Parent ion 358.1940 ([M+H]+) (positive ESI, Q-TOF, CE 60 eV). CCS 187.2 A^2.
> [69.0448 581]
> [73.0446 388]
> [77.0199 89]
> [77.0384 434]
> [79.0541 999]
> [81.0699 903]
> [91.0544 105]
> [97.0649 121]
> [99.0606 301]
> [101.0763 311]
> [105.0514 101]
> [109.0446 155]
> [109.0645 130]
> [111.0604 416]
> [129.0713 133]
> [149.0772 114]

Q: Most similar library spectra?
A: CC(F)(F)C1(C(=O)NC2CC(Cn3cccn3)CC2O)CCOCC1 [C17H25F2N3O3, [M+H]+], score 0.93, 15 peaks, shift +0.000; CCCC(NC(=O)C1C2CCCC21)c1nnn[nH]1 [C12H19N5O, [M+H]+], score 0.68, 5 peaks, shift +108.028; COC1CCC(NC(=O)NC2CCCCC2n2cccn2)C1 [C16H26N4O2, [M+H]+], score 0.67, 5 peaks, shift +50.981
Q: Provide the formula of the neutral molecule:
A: C17H25F2N3O3
Q: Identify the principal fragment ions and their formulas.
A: 111.0604 C7H8F+; 101.0763 C6H10F+; 99.0606 C6H8F+; 81.0699 C6H9+; 79.0541 C6H7+; 77.0384 C6H5+; 73.0446 C4H6F+; 69.0448 C3H5N2+
Q: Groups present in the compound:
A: amide; alcohol; imidazole
Q: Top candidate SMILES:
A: C1COCCC1(C(=O)NC1CC(Cn2ccnc2)CC1O)C(C)(F)F
